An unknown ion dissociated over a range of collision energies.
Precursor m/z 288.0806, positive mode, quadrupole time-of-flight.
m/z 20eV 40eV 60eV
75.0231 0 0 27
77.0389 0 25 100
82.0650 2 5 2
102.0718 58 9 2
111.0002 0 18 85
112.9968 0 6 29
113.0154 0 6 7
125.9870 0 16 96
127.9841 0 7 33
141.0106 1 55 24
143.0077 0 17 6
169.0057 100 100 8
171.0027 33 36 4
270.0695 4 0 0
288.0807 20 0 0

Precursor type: [M+H]+. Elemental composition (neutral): C13H15ClFNO3. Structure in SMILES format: COc1cc(C(=O)N2CC(F)CC2CO)ccc1Cl.
